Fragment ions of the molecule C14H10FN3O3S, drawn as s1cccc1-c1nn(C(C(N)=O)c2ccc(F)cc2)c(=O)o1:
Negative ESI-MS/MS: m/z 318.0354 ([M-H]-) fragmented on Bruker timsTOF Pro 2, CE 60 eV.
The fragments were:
>30%: 82.9965 [C4H3S-]; 100.0201. 5-30%: 74.0040; 80.9851; 95.0303 [C6H4F-]; 107.9916. <5%: 120.0246; 135.0234.
